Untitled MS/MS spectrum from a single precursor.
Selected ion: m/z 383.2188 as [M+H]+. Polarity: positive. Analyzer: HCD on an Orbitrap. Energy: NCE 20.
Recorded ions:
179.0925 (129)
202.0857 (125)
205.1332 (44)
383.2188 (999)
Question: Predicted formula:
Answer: C20H26N6O2
Question: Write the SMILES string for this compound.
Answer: Cc1nnc2n1CC(NC(=O)Nc1cccc(CN3CCCCC3=O)c1)CC2
